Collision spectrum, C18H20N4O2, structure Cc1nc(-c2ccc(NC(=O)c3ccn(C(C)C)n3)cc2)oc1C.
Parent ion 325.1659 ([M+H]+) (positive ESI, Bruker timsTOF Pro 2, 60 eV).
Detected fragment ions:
90.034 [0.21] (C6H4N+);
95.025 [0.80] (C4H3N2O+);
118.029 [0.18] (C7H4NO+);
120.045 [0.16] (C7H6NO+);
145.040 [0.25];
146.025 [1.00];
189.103 [0.22] (C11H13N2O+);
215.083 [0.75] (C12H11N2O2+)
